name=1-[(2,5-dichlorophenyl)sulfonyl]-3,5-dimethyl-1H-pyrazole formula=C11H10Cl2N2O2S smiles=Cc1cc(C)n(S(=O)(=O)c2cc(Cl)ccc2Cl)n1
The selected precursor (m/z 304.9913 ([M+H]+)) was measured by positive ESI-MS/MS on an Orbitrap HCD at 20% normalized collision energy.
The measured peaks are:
mzs = np.array([304.9911,208.9225,172.9667,96.0681,111.0552,95.0603,128.0022])
intensities = np.array([100.0,78.4,16.5,5.6,3.7,3.5,2.2])
